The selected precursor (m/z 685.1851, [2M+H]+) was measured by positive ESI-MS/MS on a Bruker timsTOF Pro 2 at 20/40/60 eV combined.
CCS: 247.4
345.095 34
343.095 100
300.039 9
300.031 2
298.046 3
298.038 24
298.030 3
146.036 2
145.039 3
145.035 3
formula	C17H15ClN4O2
smiles	CN(C)C(=O)c1ccc(NC(=O)c2ccc3nccn3c2)cc1Cl
name	N-[3-chloro-4-(dimethylcarbamoyl)phenyl]imidazo[1,2-a]pyridine-6-carboxamide
